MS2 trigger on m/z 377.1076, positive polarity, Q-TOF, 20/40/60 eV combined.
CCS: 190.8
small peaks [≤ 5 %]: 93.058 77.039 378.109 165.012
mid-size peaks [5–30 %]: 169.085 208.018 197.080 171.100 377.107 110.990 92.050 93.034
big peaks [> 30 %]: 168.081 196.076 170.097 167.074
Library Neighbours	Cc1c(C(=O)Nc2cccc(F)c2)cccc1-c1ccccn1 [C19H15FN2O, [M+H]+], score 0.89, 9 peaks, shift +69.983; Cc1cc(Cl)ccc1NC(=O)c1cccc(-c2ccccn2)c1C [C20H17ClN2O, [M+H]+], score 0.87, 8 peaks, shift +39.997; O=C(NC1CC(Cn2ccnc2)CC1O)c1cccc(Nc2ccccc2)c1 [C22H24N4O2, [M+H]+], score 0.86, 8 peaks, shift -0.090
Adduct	[M+H]+
Candidate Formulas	C17H17FN4O3S (-0.6 ppm), C21H22Cl2O2 (+1.7 ppm), C20H16N4O2S (+2.5 ppm), C16H20Cl2F2N4 (-7.9 ppm); 145 CHNOPSFCl formulas within 10 ppm
Formula	C20H16N4O2S
Fragments	208.018 C8H6N3O2S+, 196.076 C13H10NO+, 170.097 C12H12N+, 168.081 C12H10N+, 167.074 C12H9N+
Smiles	O=C(NCc1noc(-c2cccs2)n1)N(c1ccccc1)c1ccccc1
